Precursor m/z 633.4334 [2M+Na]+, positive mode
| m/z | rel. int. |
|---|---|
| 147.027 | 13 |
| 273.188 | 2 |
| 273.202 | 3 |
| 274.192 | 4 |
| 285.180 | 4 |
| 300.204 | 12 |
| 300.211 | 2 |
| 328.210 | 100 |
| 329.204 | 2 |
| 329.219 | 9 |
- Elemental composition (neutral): C16H27N5O
- Identify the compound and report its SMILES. Cn1nncc1NC(=O)N1CCC(CC2CCCCC2)CC1
- Any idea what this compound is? 4-(cyclohexylmethyl)-N-(1-methyl-1H-1,2,3-triazol-5-yl)piperidine-1-carboxamide
- Instrument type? Bruker timsTOF Pro 2
- Collision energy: 40 eV
- Collision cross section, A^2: 292.9
